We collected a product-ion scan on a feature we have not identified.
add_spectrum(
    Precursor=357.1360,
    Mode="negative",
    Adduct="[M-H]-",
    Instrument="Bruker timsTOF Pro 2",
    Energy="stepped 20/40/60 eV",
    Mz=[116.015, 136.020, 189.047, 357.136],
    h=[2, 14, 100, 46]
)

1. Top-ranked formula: C18H19FN4O3
2. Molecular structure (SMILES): NC(=O)C1(NC(=O)c2ccc(=O)n(-c3ccc(F)cc3)n2)CCCCC1
